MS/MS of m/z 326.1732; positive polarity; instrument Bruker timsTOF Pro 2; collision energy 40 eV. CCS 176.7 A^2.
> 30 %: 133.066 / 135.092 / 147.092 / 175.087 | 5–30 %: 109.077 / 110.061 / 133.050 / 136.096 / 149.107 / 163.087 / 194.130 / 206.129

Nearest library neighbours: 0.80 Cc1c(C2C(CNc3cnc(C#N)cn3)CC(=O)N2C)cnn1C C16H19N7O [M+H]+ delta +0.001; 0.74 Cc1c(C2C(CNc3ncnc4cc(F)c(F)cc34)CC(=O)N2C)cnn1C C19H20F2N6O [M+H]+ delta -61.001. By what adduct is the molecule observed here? [M+H]+. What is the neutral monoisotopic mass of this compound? 325.1651. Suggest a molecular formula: C16H19N7O. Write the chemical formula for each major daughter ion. 194.130 C10H16N3O+; 175.087 C10H11N2O+; 163.087 C9H11N2O+; 149.107 C9H13N2+; 147.092 C9H11N2+; 135.092 C8H11N2+; 110.061 C6H8NO+; 109.077 C6H9N2+. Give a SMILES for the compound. Cc1c(C2C(CNc3nccnc3C#N)CC(=O)N2C)cnn1C.
